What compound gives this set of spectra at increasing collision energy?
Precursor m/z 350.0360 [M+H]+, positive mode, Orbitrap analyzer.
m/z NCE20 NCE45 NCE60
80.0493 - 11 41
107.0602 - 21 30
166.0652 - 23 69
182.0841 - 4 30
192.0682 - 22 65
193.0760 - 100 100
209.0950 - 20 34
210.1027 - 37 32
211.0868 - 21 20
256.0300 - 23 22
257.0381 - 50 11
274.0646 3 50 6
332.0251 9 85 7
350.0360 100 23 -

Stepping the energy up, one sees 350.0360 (C15H13ClN3O3S+) lose its lead to 193.0760 (C13H9N2+).
1. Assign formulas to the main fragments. 332.0251 C15H11ClN3O2S+, 274.0646 C13H12N3O2S+, 257.0381 C13H9N2O2S+, 210.1027 C13H12N3+, 193.0760 C13H9N2+, 192.0682 C13H8N2+, 107.0602 C6H7N2+
2. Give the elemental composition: C15H12ClN3O3S
3. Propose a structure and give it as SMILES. O=C(CCl)Nc1cccc(NC2=NS(=O)(=O)c3ccccc32)c1
